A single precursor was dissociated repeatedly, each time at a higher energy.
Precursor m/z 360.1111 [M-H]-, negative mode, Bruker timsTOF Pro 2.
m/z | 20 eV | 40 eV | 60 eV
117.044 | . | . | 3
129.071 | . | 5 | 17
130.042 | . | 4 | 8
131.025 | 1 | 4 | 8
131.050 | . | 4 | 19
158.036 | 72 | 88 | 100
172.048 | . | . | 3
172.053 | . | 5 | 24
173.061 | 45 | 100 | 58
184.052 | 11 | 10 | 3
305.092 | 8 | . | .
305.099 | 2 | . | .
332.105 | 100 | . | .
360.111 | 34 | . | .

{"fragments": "173.061 C11H9O2-, 131.050 C9H7O-, 129.071 C10H9-", "formula": "C19H15N5O3", "smiles": "Cc1ccc2c(=O)cc(C(=O)Nc3ccc(-n4ncnn4)cc3)oc2c1C"}
